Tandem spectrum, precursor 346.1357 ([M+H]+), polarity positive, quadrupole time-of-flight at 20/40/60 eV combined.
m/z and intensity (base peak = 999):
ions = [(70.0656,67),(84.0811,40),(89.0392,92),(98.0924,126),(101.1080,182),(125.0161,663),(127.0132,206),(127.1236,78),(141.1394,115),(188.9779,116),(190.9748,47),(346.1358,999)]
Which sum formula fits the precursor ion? C15H25ClN3O2S+. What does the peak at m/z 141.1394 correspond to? C8H17N2+. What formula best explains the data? C15H24ClN3O2S. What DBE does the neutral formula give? 5. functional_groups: tertiary amine; sulfonamide; benzene ring; piperazine; aryl chloride. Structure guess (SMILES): Cc1cc(Cl)ccc1S(=O)(=O)NCC(C)N1CCN(C)CC1.
